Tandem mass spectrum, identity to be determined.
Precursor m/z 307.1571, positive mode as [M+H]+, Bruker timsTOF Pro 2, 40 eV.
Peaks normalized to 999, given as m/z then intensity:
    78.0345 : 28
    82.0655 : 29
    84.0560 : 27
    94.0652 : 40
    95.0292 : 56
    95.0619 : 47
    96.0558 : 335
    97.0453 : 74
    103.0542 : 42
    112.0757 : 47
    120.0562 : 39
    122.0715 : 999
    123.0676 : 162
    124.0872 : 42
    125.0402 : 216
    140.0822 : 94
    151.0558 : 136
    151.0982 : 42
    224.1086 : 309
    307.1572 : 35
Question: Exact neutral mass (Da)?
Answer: 306.1492
Question: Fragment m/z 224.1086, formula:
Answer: C12H15FNO2+
Question: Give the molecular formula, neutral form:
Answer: C15H19FN4O2
Question: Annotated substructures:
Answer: alcohol, secondary amine, benzene ring, aryl fluoride
Question: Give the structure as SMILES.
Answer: O(CC(O)CNC1CCc2ncnn2C1)c1ccc(F)cc1
